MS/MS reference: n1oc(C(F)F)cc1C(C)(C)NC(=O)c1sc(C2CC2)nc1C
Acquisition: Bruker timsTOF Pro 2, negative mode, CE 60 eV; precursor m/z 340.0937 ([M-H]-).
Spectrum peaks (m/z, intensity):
m/e	RelativeIntensity	assignment
70.0096	9	C3HFN-
70.9934	10
70.9968	2
107.0618	2	C6H7N2-
115.0291	3
118.0111	100	C4H2F2NO-
